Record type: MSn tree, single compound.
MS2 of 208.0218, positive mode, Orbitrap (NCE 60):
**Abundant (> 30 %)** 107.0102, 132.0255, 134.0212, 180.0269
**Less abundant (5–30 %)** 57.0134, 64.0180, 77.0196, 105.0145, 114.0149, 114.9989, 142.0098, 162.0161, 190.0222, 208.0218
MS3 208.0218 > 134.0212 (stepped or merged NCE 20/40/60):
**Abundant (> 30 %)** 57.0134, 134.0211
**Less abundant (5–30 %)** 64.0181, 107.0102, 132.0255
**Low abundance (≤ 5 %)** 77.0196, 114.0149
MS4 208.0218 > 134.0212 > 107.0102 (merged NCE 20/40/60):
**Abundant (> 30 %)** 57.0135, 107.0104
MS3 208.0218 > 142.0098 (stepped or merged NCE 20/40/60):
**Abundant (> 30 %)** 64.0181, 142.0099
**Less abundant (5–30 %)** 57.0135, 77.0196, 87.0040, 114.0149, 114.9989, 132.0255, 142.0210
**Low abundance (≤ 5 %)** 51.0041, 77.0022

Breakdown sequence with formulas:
C7H5F3NO3+ -(C2H2O3)-> C5H3F3N+ -(CHN)-> C4H2F3+
C7H5F3NO3+ -(CH3FO2)-> C6H2F2NO+
1. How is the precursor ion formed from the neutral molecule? [M+H]+
2. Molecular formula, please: C7H4F3NO3
3. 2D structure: O=C(O)c1cc(C(F)(F)F)c[nH]c1=O
